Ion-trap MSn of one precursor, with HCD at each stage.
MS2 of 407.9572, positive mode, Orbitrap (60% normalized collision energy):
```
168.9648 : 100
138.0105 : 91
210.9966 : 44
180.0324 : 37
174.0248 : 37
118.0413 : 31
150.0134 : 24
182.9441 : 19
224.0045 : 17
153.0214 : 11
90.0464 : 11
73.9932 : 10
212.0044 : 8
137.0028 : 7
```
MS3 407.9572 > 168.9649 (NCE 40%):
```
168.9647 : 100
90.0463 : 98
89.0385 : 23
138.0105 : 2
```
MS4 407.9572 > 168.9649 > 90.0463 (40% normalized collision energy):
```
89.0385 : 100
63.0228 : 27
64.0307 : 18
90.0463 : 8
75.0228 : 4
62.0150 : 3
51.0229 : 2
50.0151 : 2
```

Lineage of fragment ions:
C16H12BrClN3OS+ -(C9H6ClN3OS)-> C7H6Br+ -(Br)-> C7H6+
adduct: [M+H]+
formula: C16H11BrClN3OS
smiles: O=C(CSc1n[nH]c(-c2ccccc2Cl)n1)c1ccc(Br)cc1
